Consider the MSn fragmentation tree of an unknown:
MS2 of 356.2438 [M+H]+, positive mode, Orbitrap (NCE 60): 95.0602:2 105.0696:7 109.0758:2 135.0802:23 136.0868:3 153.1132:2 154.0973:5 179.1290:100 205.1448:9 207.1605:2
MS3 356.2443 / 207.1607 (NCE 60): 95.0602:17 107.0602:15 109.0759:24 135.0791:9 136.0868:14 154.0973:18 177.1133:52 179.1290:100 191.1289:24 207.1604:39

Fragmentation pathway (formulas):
C20H30N5O+, minus C9H11NO gives C11H19N4+
Which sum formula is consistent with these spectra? C20H29N5O
Identify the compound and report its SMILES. COc1ccc(CCN2CCN(c3nc(C)cc(N(C)C)n3)CC2)cc1
